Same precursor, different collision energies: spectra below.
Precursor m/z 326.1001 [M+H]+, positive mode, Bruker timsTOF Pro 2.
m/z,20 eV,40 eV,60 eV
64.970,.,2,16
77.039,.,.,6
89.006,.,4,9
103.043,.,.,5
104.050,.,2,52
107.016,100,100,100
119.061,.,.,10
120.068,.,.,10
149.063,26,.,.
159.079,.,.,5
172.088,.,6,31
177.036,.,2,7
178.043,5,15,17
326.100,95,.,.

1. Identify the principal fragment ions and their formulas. 178.043 C8H8N3S+; 149.063 C6H13O2S+; 107.016 C3H7O2S+; 64.970 HO2S+
2. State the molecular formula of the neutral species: C14H19N3O2S2
3. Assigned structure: CC(C)S(=O)(=O)CCCSc1nnc(-c2ccccc2)[nH]1
